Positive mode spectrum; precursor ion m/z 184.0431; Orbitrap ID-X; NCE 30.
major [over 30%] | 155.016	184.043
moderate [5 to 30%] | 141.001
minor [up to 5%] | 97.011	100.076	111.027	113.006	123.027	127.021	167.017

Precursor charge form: [M+H]+. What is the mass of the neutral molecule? 183.0354. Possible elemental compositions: C6H3F2N5 (+0.9 ppm), C8H9NO2S (+2.3 ppm), C5H10FNO3S (-3.9 ppm). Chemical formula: C8H9NO2S. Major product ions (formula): 155.016 C7H7O2S+, 141.001 C6H5O2S+, 123.027 C7H7S+. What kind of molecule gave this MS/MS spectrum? Thienopyridines. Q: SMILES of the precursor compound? O=C(O)c1cc2c(s1)CCNC2.
